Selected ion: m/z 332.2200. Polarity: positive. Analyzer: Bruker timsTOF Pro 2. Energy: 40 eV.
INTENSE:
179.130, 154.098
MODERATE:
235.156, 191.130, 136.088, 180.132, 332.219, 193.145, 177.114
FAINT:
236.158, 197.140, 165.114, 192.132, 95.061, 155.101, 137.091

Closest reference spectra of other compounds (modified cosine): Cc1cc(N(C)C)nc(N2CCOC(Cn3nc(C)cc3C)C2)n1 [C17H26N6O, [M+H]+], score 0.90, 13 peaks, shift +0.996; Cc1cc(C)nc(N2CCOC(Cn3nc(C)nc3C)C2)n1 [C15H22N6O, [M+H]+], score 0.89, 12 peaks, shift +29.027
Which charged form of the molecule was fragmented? [M+H]+
Composition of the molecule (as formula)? C16H25N7O
SMILES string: Cc1cc(N(C)C)nc(N2CCOC(Cn3nc(C)nc3C)C2)n1
